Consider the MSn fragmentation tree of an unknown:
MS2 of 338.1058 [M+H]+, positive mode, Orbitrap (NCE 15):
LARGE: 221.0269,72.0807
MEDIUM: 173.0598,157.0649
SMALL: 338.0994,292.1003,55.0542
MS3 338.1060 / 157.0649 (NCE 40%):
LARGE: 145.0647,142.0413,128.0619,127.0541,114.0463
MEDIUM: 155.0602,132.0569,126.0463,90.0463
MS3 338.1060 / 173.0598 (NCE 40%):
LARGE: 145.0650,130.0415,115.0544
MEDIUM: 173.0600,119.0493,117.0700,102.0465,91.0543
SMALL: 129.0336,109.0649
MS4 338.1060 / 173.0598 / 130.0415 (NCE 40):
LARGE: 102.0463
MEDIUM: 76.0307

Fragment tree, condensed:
C16H20NO5S+, minus C5H11NO4S gives C11H9O+
FORMULA	C16H19NO5S
SMILES	COc1ccc(S(=O)(=O)NC(C(=O)O)C(C)C)c2ccccc12
